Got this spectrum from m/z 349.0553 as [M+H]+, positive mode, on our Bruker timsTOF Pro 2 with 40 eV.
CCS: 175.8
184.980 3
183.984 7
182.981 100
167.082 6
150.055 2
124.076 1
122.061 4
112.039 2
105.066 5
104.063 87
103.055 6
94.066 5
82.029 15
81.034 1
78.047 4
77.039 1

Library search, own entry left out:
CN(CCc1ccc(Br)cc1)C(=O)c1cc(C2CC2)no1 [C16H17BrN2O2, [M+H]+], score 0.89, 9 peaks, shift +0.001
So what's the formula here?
C16H17BrN2O2
Major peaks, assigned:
182.981 C8H8Br+, 167.082 C8H11N2O2+, 104.063 C8H8+, 103.055 C8H7+, 82.029 C4H4NO+
Which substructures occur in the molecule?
amide; benzene ring; aryl bromide
Which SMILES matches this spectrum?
Cc1cc(C2(C(=O)NC(C)c3ccc(Br)cc3)CC2)on1
Compound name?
N-[1-(4-bromophenyl)ethyl]-1-(3-methyl-1,2-oxazol-5-yl)cyclopropane-1-carboxamide
